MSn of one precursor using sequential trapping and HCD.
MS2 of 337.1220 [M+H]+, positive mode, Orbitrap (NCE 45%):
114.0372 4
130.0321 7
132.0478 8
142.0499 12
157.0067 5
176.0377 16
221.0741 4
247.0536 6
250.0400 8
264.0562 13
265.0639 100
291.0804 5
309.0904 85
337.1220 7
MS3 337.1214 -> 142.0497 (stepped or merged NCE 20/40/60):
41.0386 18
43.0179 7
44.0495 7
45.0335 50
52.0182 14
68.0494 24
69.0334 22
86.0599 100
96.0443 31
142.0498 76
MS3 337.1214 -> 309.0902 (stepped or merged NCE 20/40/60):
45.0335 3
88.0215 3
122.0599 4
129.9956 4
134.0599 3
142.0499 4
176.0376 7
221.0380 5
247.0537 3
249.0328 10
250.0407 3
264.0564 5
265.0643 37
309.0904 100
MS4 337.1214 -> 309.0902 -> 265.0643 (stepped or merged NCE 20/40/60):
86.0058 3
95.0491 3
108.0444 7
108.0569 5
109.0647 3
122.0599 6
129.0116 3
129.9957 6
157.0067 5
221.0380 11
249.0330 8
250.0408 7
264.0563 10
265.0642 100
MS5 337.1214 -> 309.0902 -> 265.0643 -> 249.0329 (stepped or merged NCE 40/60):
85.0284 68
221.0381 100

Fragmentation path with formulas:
C16H21N2O4S+ -(C2H4)-> C14H17N2O4S+ -(C2H4O)-> C12H13N2O3S+ -(CH4)-> C11H9N2O3S+
Give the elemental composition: C16H20N2O4S. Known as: ethyl 3-(2-hydroxyethyl)-2-[(4-methoxyphenyl)imino]-4-methyl-2,3-dihydro-1,3-thiazole-5-carboxylate. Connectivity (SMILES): s1c(C(=O)OCC)c(C)n(CCO)c1=Nc1ccc(OC)cc1.
